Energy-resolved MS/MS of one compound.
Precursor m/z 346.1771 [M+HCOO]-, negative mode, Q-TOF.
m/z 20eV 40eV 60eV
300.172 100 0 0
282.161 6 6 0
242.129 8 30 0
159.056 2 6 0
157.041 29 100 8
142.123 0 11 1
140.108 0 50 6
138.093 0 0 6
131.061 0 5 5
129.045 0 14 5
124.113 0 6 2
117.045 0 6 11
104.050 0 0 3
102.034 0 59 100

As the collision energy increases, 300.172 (C17H22N3O2-) gives way to 102.034 (C7H4N-) as the dominant ion.
What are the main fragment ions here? 300.172 C17H22N3O2-; 242.129 C14H16N3O-; 157.041 C9H5N2O-; 142.123 C8H16NO-; 140.108 C8H14NO-; 129.045 C8H5N2-; 117.045 C7H5N2-; 102.034 C7H4N-. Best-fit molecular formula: C17H23N3O2. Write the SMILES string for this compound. OC(CC)C1CCCCN1C(=O)CNc1ccc(C#N)cc1.
